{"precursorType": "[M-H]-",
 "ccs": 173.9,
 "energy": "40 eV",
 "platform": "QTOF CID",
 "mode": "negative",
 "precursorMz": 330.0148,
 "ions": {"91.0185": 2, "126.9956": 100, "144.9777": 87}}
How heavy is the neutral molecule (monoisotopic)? 331.0216
Possible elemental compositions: C12H14ClN3O2S2 (+1.5 ppm), C17H11ClFNOS (-4.0 ppm), C15H4F3N3O3 (+4.8 ppm); 95 CHNOPSFCl formulas within 10 ppm
What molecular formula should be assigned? C12H14ClN3O2S2
Major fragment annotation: 126.9956 C6H4ClO-
Canonical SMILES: CNc1nnc(SCC(O)COc2ccc(Cl)cc2)s1
